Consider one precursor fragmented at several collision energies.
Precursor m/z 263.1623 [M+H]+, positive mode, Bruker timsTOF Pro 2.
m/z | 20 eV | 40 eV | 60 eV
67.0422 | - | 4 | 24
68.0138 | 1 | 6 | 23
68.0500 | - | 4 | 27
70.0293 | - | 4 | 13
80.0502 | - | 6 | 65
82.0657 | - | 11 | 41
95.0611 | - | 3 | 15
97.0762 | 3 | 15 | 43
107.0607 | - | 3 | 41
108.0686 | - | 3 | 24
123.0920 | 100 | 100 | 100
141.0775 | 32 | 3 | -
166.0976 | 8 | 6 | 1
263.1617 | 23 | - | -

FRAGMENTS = 141.0775 C5H9N4O+, 123.0920 C7H11N2+, 108.0686 C6H8N2+, 107.0607 C6H7N2+, 97.0762 C5H9N2+, 95.0611 C5H7N2+, 80.0502 C5H6N+, 70.0293 C3H4NO+
FORMULA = C12H18N6O
SMILES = CCn1nncc1C(=O)NC(C)c1cn(C)nc1C
